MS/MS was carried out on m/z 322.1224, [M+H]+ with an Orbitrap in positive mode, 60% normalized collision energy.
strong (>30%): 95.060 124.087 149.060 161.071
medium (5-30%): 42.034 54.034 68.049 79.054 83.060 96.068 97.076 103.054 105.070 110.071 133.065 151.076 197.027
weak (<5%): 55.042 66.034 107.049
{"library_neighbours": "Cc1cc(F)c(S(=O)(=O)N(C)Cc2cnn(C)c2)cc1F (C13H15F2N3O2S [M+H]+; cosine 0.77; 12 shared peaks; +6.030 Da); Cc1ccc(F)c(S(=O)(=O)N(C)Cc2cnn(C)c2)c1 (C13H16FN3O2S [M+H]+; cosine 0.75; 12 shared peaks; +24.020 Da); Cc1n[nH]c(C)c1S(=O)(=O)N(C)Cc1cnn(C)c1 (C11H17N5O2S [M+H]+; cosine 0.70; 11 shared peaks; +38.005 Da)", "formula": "C15H19N3O3S", "smiles": "CC1Cc2cc(S(=O)(=O)N(C)Cc3cnn(C)c3)ccc2O1"}
